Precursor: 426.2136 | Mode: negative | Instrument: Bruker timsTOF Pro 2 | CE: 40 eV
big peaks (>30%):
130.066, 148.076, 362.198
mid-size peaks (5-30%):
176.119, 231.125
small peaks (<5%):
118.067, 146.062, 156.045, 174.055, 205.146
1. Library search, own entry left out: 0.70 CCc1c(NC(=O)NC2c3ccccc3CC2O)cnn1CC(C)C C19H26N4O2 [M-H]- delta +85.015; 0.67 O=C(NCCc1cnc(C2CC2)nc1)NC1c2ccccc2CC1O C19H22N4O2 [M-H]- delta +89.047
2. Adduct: [M+HCOO]-
3. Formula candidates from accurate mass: C21H27N5O2 (-2.8 ppm), C18H28FN5O3 (-5.8 ppm), C14H29F2N7OS (+8.3 ppm); 33 CHNOPSFCl formulas within 10 ppm
4. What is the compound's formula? C21H27N5O2
5. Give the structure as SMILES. CN1CCN(c2ncccc2CNC(=O)NC2c3ccccc3CC2O)CC1
